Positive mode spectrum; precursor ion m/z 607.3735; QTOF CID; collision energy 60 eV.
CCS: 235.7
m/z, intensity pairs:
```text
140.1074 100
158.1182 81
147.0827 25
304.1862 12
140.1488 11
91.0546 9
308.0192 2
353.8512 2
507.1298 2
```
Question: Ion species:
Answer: [2M+H]+
Question: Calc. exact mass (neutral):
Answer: 303.1834
Question: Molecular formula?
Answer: C18H25NO3
Question: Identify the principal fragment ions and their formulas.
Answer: 158.1182 C8H16NO2+; 147.0827 C10H11O+; 140.1074 C8H14NO+; 91.0546 C7H7+
Question: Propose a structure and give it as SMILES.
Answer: O=C(O)CCC1CCCCN1C(=O)CCCc1ccccc1
